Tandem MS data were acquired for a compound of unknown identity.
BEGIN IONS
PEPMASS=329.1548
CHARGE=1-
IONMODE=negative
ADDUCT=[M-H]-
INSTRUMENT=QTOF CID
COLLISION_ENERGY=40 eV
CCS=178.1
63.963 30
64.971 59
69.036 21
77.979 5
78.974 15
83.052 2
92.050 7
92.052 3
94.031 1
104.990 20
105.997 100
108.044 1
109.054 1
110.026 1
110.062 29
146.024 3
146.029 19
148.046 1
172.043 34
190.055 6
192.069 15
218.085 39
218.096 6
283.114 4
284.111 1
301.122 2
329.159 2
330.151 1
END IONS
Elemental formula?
C15H26N2O4S
2D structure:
CCOC1(CS(=O)(=O)NC(C)Cc2c(C)noc2C)CCC1
